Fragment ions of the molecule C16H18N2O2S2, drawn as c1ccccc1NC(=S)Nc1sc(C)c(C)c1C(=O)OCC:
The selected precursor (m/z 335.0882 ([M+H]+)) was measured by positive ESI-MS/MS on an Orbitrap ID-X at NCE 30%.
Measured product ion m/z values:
+++, 30-100%: 154.032 [C7H8NOS+]
++, 5-30%: 136.021 [C7H6NS+] 195.988 [C8H6NOS2+] 289.046 [C14H13N2OS2+]
